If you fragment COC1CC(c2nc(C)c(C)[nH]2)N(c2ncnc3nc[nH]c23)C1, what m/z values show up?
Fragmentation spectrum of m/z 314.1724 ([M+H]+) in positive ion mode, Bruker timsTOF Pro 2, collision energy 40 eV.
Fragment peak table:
BIG PEAKS, 30-100%	147.092 [C9H11N2+]
MID-SIZE PEAKS, 5-30%	97.077 [C5H9N2+], 160.062 [C7H6N5+], 186.078 [C9H8N5+], 192.089 [C8H10N5O+]
SMALL PEAKS, 0-5%	132.069 [C8H8N2+], 148.062 [C6H6N5+], 179.119 [C10H15N2O+], 218.104 [C10H12N5O+]
CCS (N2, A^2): 174.1
